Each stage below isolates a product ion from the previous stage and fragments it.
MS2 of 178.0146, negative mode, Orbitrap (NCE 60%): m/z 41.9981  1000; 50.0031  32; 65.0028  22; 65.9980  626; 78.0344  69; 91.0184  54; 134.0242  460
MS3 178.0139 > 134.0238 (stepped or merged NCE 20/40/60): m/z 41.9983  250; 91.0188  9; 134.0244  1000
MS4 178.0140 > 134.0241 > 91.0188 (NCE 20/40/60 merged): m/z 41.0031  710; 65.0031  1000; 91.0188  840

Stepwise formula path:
C8H4NO4- -(CO2)-> C7H4NO2- -(CHNO)-> C6H3O-
Adduct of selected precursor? [M-H]-. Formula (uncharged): C8H5NO4. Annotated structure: O=C(O)c1ccc2[nH]c(=O)oc2c1.
